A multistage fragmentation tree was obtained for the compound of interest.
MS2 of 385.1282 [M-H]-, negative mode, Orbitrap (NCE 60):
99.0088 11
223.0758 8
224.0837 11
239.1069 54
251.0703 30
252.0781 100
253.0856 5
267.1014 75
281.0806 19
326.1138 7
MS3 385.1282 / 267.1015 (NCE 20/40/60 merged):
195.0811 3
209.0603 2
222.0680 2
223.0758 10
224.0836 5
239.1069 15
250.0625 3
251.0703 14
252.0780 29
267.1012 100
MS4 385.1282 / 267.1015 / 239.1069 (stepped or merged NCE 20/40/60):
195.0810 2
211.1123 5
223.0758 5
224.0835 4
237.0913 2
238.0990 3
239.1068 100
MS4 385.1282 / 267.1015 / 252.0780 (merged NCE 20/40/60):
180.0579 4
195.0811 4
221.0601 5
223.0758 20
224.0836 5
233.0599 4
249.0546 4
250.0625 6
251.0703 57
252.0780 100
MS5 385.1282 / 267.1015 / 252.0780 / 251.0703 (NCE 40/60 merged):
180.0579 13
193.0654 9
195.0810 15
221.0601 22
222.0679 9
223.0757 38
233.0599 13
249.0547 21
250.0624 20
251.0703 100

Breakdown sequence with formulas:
C21H21O7-, minus C4H6O4 gives C17H15O3-, minus CO gives C16H15O2-
C21H21O7-, minus C4H6O4 gives C17H15O3-, minus CH3 gives C16H12O3-, minus H gives C16H11O3-
formula: C21H22O7
class: Steroids and steroid derivatives / Oxasteroids and derivatives
smiles: COCC1OC(=O)c2coc3c2C1(C)C1=C(C3=O)C2CCC(=O)C2(C)CC1O
